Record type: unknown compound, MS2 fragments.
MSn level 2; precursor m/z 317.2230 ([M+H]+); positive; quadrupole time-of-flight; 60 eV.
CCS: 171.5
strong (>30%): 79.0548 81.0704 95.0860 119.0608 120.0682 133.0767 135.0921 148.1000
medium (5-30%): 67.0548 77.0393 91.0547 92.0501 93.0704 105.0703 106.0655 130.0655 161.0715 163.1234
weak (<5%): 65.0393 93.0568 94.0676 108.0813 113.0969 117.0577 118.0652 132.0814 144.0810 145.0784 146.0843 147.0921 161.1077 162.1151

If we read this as [M+H]+, the neutral should be 317.2230 - 1.0073 = 316.2157 Da.
Neutral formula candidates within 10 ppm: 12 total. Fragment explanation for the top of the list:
C12H28N8S -0.1 ppm, 75%
C19H28N2O2 +2.0 ppm, 98%
C12H25FN8O +6.9 ppm, 76%
C14H26F2N6 -9.4 ppm, 76%
Result: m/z 113.0969 explained (C7H13O+, C19H28N2O2); not explained (C14H26F2N6).
Most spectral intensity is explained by C19H28N2O2; it sits at +2.0 ppm with RDBE 7.
Subformula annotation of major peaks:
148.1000 C9H12N2+, loss of C10H17O2
135.0921 C8H11N2+, loss of C11H18O2
120.0682 C7H8N2+, loss of C12H21O2
119.0608 C7H7N2+, loss of C12H22O2
95.0860 C7H11+, loss of C12H18N2O2
81.0704 C6H9+, loss of C13H20N2O2
79.0548 C6H7+, loss of C13H22N2O2
Which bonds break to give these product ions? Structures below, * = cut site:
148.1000 *N1CCCN(*)c2ccccc21
95.0860 *CC1CCCC(*)C1
81.0704 *C1CCCC(*)C1
Identified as 2-(3-methoxycyclohexyl)-1-(5-methyl-2,3,4,5-tetrahydro-1H-1,5-benzodiazepin-1-yl)ethan-1-one (C19H28N2O2); SMILES: COC1CCCC(CC(=O)N2CCCN(C)c3ccccc32)C1
